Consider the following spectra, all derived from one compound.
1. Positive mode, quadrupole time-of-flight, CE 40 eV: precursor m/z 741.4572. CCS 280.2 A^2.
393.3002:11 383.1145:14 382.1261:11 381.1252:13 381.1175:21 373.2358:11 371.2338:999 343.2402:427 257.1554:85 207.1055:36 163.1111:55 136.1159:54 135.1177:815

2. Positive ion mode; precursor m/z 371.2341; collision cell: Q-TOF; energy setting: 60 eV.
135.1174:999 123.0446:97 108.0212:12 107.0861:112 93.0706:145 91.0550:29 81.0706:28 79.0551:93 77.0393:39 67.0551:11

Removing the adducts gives 370.2250 from 741.4572 as [2M+H]+; 370.2268 from 371.2341 as [M+H]+.
What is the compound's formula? C22H30N2O3
For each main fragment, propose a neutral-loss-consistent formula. from the [M+H]+ precursor, 135.1174 C10H15+, 123.0446 C7H7O2+, 107.0861 C8H11+, 93.0706 C7H9+, 79.0551 C6H7+
Predicted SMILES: CCc1occc1C(=O)N1CCN(C(=O)C23CC4CC(CC(C4)C2)C3)CC1
